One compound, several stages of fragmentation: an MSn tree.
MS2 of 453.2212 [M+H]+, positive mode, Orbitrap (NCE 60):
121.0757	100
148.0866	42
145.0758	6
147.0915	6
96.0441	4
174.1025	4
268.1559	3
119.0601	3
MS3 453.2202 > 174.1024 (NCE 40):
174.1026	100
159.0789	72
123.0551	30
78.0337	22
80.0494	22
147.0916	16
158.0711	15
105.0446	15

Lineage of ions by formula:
C24H27F2N6O+ -(C14H15F2N3O)-> C10H12N3+
Give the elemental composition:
C24H26F2N6O
2D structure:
CC(NC(=O)CCc1ccc(F)c(F)c1)c1cncc(N2CCN(c3ccccn3)CC2)n1
